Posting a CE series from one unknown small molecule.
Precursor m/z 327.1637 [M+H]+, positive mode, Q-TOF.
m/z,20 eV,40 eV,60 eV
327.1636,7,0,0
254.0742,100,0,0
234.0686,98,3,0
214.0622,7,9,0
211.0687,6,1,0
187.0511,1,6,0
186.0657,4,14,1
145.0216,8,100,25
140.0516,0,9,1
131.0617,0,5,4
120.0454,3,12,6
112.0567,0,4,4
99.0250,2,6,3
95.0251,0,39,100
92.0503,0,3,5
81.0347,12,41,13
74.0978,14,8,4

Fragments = 254.0742 C11H10F2N3O2+, 234.0686 C11H9FN3O2+, 186.0657 C10H8N3O+, 145.0216 C5H3F2N2O+, 74.0978 C4H12N+
Formula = C15H20F2N4O2
Smiles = CCN(CC)C(CNC(=O)c1ccnn1C(F)F)c1ccco1
Name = N-[2-(diethylamino)-2-(furan-2-yl)ethyl]-1-(difluoromethyl)-1H-pyrazole-5-carboxamide
